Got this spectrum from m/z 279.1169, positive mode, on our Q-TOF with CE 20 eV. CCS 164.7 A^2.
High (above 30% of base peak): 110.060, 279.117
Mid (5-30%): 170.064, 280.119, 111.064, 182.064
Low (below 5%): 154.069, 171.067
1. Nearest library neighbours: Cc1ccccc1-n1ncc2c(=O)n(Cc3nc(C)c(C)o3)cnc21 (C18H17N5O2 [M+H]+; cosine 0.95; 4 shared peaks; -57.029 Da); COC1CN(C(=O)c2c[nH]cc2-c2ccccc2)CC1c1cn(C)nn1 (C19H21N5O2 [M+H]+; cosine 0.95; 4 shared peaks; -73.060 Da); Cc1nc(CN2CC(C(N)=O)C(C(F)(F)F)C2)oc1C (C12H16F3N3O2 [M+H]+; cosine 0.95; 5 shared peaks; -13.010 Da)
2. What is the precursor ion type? [M+H]+
3. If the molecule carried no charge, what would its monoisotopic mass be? 278.1089
4. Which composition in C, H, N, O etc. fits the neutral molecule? C14H18N2O2S
5. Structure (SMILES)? Cc1nc(Cn2c3c(sc2=O)CC(C)CC3)oc1C
6. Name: 3-[(4,5-dimethyl-1,3-oxazol-2-yl)methyl]-6-methyl-2,3,4,5,6,7-hexahydro-1,3-benzothiazol-2-one
